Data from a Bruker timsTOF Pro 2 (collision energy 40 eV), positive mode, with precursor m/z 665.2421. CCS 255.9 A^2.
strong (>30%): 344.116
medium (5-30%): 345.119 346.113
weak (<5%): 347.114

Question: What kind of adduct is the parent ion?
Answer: [2M+Na]+
Question: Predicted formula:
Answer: C14H19N5O2S
